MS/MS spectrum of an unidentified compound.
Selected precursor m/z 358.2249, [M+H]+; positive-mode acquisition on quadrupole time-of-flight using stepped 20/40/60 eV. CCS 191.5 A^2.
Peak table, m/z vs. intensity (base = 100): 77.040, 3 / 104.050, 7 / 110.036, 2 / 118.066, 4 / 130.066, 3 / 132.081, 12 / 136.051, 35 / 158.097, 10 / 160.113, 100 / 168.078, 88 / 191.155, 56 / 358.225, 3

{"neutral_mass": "357.2165", "precursor_ion": "C19H28N5O2+", "fragments": "191.155 C12H19N2+, 168.078 C7H10N3O2+, 160.113 C11H14N+, 136.051 C6H6N3O+, 132.081 C9H10N+", "diagnostic_ions": "77.040 = phenyl", "formula": "C19H27N5O2", "rdbe": "9", "groups": "methoxy, aniline nitrogen, urea, benzene ring, piperidine, pyrazole", "smiles": "COCCn1ccc(NC(=O)N(C)C2CCCN(c3ccccc3)C2)n1"}
